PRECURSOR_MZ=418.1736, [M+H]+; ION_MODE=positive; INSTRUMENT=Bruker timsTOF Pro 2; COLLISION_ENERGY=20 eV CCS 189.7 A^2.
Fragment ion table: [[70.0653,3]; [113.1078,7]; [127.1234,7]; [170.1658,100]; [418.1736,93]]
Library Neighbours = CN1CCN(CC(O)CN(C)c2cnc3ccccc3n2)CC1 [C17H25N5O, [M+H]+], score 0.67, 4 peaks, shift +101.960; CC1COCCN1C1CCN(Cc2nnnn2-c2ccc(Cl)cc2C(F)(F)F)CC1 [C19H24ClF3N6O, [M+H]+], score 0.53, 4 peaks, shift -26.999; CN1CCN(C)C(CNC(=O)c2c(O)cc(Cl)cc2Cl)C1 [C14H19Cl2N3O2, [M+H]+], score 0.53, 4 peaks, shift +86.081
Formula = C17H23ClF3N7
Fragments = 170.1658 C9H20N3+; 127.1234 C7H15N2+
Smiles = CN1CCN(C)CCN(Cc2nnnn2-c2ccc(Cl)cc2C(F)(F)F)CC1
